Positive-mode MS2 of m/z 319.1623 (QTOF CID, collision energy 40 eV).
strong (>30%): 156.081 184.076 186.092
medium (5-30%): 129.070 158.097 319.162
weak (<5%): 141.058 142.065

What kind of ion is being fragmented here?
[M+H]+
So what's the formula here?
C18H20F2N2O
Can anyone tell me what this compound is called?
3-(4,4-difluoro-3-methylpiperidine-1-carbonyl)-2,7-dimethylquinoline
Structure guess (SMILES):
Cc1ccc2cc(C(=O)N3CCC(F)(F)C(C)C3)c(C)nc2c1
